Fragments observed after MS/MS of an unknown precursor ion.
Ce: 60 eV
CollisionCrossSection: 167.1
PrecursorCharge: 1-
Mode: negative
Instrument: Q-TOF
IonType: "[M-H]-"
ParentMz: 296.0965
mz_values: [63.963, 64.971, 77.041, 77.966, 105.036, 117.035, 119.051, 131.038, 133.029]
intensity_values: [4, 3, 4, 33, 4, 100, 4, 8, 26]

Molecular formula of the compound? C14H19NO4S. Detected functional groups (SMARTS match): alcohol; sulfonamide; benzene ring; furan. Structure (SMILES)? CC(C)CC(CO)NS(=O)(=O)c1cc2ccccc2o1.
